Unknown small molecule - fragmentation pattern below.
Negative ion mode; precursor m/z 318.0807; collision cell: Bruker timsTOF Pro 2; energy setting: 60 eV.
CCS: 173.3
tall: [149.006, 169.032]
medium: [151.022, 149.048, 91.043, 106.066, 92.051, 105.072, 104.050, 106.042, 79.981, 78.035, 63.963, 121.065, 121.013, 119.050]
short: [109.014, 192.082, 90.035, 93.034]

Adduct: [M-H]-
Formula: C16H17NO4S
Smiles: CCc1ccccc1S(=O)(=O)Nc1ccc(CC(=O)O)cc1
